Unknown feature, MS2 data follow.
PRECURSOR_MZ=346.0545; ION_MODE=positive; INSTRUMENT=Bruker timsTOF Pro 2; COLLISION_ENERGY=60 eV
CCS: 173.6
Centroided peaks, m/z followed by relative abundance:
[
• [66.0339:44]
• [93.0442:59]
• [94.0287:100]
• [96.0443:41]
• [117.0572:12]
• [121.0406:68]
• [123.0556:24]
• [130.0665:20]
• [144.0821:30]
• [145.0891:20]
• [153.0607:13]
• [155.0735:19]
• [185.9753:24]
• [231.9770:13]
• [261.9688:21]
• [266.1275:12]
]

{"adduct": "[M+H]+", "neutral_mass": "345.0477", "precursor_ion": "C16H17BrN3O+", "formula": "C16H16BrN3O", "rdbe": "10", "smiles": "Cc1ncncc1C(=O)N1CCCCc2cc(Br)ccc21", "name": "7-bromo-1-(4-methylpyrimidine-5-carbonyl)-2,3,4,5-tetrahydro-1H-1-benzazepine"}
